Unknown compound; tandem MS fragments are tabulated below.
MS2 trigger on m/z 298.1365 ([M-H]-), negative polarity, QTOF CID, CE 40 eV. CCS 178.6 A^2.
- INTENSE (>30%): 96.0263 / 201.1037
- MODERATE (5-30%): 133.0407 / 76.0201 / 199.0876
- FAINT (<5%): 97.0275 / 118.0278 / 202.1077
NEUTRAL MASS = 299.1434
PRECURSOR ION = C17H17FN3O-
FORMULA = C17H18FN3O
GROUPS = amide; aniline nitrogen; benzene ring; pyridine; aryl fluoride
SMILES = O=C(Nc1cccc(NC2CCCC2)c1)c1ccncc1F
NAME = N-[3-(cyclopentylamino)phenyl]-3-fluoropyridine-4-carboxamide
